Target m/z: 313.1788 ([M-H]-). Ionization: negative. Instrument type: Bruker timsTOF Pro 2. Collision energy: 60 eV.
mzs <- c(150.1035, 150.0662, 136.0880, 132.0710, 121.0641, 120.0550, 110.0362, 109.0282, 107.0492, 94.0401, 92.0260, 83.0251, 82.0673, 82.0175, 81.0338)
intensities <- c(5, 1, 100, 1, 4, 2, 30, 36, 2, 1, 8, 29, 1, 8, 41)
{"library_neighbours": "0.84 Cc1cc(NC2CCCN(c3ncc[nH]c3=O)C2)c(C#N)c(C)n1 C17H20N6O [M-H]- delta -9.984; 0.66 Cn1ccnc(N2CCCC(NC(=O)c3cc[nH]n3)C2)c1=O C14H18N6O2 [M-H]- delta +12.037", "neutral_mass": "314.1855", "formula": "C16H22N6O", "fragments": "150.1035 C8H12N3-, 136.0880 C7H10N3-, 110.0362 C4H4N3O-, 92.0260 C4H2N3-", "rdbe": "9", "smiles": "CC(C)c1nccc(NC2CCCN(c3ncc[nH]c3=O)C2)n1"}
